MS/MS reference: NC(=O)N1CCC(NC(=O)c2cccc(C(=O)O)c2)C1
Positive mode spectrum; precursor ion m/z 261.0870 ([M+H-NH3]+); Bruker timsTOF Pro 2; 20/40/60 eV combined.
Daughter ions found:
- dominant (over 30%): 261.088 [C13H13N2O4+]; 149.024 [C8H5O3+]
- intermediate (5 to 30%): 121.029 [C7H5O2+]; 148.041 [C8H6NO2+]; 121.041 [C6H5N2O+]; 65.041; 71.048
Ion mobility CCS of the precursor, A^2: 158.3
